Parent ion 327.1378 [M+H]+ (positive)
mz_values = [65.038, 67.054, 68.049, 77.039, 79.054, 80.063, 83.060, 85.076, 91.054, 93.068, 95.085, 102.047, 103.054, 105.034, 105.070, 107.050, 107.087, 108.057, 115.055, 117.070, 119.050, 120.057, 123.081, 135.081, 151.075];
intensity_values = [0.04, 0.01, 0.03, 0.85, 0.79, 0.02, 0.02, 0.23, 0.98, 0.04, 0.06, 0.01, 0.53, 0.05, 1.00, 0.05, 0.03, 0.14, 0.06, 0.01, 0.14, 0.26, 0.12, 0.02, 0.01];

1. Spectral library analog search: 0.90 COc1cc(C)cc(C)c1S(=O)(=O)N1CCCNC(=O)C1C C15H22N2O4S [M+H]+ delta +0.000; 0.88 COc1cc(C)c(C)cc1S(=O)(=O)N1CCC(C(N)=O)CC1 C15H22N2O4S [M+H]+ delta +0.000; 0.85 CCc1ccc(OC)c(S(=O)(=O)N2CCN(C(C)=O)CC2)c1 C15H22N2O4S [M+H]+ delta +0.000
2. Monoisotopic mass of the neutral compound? 326.1300
3. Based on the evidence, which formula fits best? C15H22N2O4S
4. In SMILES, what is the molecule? c1(OC)cc(C)c(C)cc1S(=O)(=O)N1CCN(C(C)=O)CC1
5. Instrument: Bruker timsTOF Pro 2
6. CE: 60 eV
7. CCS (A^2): 174.9
